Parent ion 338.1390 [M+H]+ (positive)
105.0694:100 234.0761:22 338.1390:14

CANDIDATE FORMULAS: C20H19NO4 (+0.9 ppm), C13H19N7O2S (-1.1 ppm), C15H22F3NO2S (-1.8 ppm), C8H22F2N5O5P (-2.8 ppm), C12H23N3O6S (+2.9 ppm); 26 CHNOPSFCl formulas within 5 ppm
FORMULA: C20H19NO4
FRAGMENTS: 234.0761 C12H12NO4+, 105.0694 C8H9+
SMILES: COC(=O)c1cc(OCc2ccccc2C)c2cc(OC)ccc2n1
INSTRUMENT: Orbitrap ID-X
COLLISION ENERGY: 20% (normalized)
